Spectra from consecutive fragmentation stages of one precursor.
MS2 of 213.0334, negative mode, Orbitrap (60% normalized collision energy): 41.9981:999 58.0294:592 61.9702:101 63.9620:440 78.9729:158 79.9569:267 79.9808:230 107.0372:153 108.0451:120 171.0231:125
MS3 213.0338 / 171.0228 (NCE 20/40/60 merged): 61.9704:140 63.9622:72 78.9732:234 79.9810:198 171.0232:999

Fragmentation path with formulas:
C8H9N2O3S-, minus C2H2O gives C6H7N2O2S-
ADDUCT	[M-H]-
FORMULA	C8H10N2O3S
SMILES	CC(=O)NS(=O)(=O)c1ccc(N)cc1
NAME	sulfacetamide
